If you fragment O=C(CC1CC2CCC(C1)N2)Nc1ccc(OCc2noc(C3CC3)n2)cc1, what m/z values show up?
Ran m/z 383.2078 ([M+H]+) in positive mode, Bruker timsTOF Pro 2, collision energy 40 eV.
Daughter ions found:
strong (>30%): 152.1076 [C9H14NO+]
medium (5-30%): 232.1078 [C12H14N3O2+] 230.0926 [C12H12N3O2+] 164.0824 [C8H10N3O+] 135.0810 [C9H11O+] 124.1126 [C8H14N+] 123.0555 [C6H7N2O+] 110.0983 [C7H12N+] 109.1014 [C8H13+] 109.0649 [C7H9O+] 93.0700 [C7H9+]
Ion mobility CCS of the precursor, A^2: 208.9
